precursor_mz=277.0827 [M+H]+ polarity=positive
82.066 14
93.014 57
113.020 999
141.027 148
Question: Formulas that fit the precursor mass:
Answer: C12H18FO2PS (+1.8 ppm), C14H8N6O (-1.9 ppm), C11H14F2N2O2S (+3.7 ppm), C8H13ClN6O3 (+6.0 ppm), C13H12F4O2 (-7.0 ppm); 40 CHNOPSFCl formulas within 10 ppm
Question: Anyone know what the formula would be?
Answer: C11H14F2N2O2S
Question: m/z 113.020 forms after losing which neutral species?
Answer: C5H12N2O2S
Question: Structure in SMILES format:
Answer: NC1CCCN(S(=O)(=O)c2ccc(F)c(F)c2)C1
Question: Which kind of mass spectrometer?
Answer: Bruker timsTOF Pro 2
Question: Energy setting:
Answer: 60 eV
